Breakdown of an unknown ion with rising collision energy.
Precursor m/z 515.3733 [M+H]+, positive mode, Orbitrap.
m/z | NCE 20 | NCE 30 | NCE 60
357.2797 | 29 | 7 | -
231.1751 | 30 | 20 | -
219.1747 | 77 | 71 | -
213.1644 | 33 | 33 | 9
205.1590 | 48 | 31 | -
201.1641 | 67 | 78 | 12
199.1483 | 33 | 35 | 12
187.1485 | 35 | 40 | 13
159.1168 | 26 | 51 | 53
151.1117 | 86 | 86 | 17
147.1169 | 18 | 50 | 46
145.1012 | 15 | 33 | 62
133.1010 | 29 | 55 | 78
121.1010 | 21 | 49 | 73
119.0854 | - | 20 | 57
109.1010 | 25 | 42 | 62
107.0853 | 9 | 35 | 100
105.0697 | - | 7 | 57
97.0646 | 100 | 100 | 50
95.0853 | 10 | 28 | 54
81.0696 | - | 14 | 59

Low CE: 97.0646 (C6H9O+) most intense. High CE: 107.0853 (C8H11+) most intense.
Q: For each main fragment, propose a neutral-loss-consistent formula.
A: 357.2797 C24H37O2+; 231.1751 C16H23O+; 219.1747 C15H23O+; 213.1644 C16H21+; 205.1590 C14H21O+; 201.1641 C15H21+; 199.1483 C15H19+; 187.1485 C14H19+
Q: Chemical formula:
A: C32H50O5
Q: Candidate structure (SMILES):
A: CC(=O)OC(CC(C)C1=C2CC(O)C3C4(C)CCC(=O)C(C)(C)C4CCC3(C)C2(C)CC1)C1OC1(C)C
Q: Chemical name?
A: Alisol B 23-acetate
